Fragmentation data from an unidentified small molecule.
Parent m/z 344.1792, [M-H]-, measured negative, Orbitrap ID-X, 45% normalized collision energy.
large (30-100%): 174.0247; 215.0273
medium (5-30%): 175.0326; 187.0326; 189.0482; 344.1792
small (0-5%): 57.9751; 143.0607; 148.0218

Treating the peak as [M-H]- leaves a neutral of 344.1792 + 1.0073 = 345.1865 Da.
Considering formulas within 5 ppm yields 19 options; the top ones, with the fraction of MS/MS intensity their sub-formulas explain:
C12H24FN9S +1.6 ppm, 65%
C18H29ClFNO2 -1.8 ppm, 97%
C11H23N9O4 -2.4 ppm, 98%
C19H27N3OS -2.9 ppm, 100%
C13H26F3N3O4 -3.1 ppm, 98%
A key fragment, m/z 57.9751, matches CNS- derived from C19H27N3OS and has no counterpart in C11H23N9O4.
Formula C19H27N3OS matches the most product ion signal (-2.9 ppm, 8 rings plus double bonds).
Explaining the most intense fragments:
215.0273 C11H7N2OS-, loss of C8H19N
189.0482 C10H9N2S-, loss of C9H17NO
187.0326 C10H7N2S-, loss of C9H19NO
175.0326 C9H7N2S-, loss of C10H19NO
174.0247 C9H6N2S-, loss of C10H20NO
Candidate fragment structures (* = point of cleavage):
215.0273 *C(=O)CSc1ncc(-c2ccccc2)[nH]1
189.0482 *CSc1ncc(-c2ccccc2)[nH]1
187.0326 *CSc1ncc(-c2ccccc2)[nH]1
175.0326 *Sc1ncc(-c2ccccc2)[nH]1
Final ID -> CC(C)(C)CC(C)(C)NC(=O)CSc1ncc(-c2ccccc2)[nH]1 | C19H27N3OS
